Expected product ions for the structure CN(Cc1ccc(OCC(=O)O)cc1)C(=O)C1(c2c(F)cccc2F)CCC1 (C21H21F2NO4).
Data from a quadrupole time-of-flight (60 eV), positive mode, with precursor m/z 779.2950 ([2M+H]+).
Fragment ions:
165.055[1000];
226.102[109];
107.049[96]
Collision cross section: 250.1
